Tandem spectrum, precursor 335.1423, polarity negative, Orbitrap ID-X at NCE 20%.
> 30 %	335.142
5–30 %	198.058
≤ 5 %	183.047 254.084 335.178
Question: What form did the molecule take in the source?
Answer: [M-H]-
Question: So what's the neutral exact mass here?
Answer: 336.1508
Question: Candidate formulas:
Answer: C12H24F4N2O2S (+0.3 ppm), C17H24N2O3S (-3.5 ppm), C15H23F3N2OS (+3.7 ppm); 26 CHNOPSFCl formulas within 5 ppm
Question: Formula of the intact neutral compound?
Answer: C17H24N2O3S
Question: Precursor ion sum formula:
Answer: C17H23N2O3S-
Question: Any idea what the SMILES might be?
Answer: Cc1cc(C)c(S(=O)(=O)NCCC(O)c2cccn2C)cc1C
